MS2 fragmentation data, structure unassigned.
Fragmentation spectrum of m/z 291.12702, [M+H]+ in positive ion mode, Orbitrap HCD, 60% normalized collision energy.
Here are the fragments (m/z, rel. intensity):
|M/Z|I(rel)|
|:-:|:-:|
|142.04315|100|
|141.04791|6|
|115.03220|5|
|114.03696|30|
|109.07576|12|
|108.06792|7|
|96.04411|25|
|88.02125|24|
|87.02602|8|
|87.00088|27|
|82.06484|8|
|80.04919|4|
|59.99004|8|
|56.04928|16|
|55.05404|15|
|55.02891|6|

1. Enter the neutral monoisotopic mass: 290.1201
2. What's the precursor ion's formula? C14H19N4OS+
3. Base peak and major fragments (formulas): 142.04315 C5H8N3S+; 96.04411 C5H6NO+; 87.00088 C2H3N2S+; 56.04928 C3H6N+; 55.05404 C4H7+
4. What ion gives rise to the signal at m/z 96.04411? C5H6NO+
5. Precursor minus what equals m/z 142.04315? C9H11NO
6. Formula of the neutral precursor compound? C14H18N4OS
7. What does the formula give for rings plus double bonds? 8
8. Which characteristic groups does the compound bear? aniline nitrogen; pyridine; piperidine
9. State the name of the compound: 2-{[1-(3-ethyl-1,2,4-thiadiazol-5-yl)piperidin-4-yl]oxy}pyridine
10. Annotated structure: CCc1nsc(N2CCC(Oc3ccccn3)CC2)n1
